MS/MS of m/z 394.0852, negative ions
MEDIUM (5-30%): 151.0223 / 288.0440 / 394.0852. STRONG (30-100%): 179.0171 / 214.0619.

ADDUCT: [M-H]-
CANDIDATE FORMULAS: C10H23FN3O8PS (-0.7 ppm), C13H28ClFNO3PS2 (+1.0 ppm), C20H17N3O4S (-3.8 ppm), C13H17ClF3N7S (+4.6 ppm); 87 CHNOPSFCl formulas within 5 ppm
FORMULA: C20H17N3O4S
FRAGMENTS: 179.0171 C9H7O2S-; 151.0223 C8H7OS-
CLASS: Diazanaphthalenes / Benzodiazines
GROUPS: imide, thioether, benzene ring, pyrimidine
SMILES: Cn1c(COc2ccc(CC3SC(=O)NC3=O)cc2)nc2ccccc2c1=O
NAME: Balaglitazone
INSTRUMENT: Orbitrap ID-X
COLLISION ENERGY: NCE 20
